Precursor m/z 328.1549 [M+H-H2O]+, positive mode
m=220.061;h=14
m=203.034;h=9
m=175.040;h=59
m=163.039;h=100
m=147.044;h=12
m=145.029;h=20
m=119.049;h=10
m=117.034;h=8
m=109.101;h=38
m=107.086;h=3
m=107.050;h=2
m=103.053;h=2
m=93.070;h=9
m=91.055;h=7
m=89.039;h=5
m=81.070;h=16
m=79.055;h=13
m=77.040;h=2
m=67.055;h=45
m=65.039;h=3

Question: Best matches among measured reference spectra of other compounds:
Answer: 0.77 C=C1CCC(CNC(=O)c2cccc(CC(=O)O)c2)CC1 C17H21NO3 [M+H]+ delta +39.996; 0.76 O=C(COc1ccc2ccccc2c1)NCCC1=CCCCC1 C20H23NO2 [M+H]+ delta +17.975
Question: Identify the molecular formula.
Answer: C19H23NO5
Question: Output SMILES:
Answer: O=C(COc1ccc2ccc(=O)oc2c1)NCCCC1CCCC1O
Question: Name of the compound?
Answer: N-[3-(2-hydroxycyclopentyl)propyl]-2-[(2-oxo-2H-chromen-7-yl)oxy]acetamide
Question: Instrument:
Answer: Bruker timsTOF Pro 2
Question: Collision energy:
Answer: 40 eV
Question: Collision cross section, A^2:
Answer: 184.6
